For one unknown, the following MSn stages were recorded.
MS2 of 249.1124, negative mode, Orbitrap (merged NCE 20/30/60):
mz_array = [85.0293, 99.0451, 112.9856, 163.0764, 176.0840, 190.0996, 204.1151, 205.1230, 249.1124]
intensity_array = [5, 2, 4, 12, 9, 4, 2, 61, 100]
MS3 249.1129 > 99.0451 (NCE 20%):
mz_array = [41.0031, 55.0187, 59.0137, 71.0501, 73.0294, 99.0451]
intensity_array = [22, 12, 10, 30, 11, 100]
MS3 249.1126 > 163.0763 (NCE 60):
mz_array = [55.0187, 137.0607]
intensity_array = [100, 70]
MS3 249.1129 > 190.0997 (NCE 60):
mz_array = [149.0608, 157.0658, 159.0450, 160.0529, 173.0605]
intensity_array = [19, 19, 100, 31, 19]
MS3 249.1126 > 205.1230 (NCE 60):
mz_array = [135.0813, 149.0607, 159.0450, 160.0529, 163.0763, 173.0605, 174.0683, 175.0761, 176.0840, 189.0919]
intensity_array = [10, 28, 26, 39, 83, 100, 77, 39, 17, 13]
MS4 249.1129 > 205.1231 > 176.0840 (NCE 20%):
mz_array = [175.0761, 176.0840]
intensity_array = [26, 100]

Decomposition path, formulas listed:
C14H17O4- -(C9H10O2)-> C5H7O2-
C14H17O4- -(C4H6O2)-> C10H11O2-
C14H17O4- -(C2H3O2)-> C12H14O2-
C14H17O4- -(CO2)-> C13H17O2- -(C2H5)-> C11H12O2-
{"adduct": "[M-H]-", "formula": "C14H18O4", "name": "Trolox", "smiles": "Cc1c(C)c2c(c(C)c1O)CCC(C)(C(=O)O)O2"}
